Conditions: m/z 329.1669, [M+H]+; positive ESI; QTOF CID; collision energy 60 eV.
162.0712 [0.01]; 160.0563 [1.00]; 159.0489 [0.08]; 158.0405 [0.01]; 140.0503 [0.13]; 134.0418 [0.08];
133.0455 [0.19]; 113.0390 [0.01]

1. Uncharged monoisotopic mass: 328.1587
2. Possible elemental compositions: C12H21FN8S (+0.7 ppm), C19H21FN2O2 (+2.8 ppm), C12H18F2N8O (+7.5 ppm), C14H19F3N6 (-8.2 ppm); 43 CHNOPSFCl formulas within 10 ppm
3. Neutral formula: C19H21FN2O2
4. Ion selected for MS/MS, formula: C19H22FN2O2+
5. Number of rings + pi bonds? 10
6. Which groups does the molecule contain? carboxylic acid, tertiary amine, benzene ring, pyridine, pyrrolidine, aryl fluoride
7. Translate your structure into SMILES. C1CCCC2C1CC(C(=O)O)N2Cc1cc(F)cc2cccnc12
8. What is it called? 1-[(6-fluoroquinolin-8-yl)methyl]-octahydro-1H-indole-2-carboxylic acid
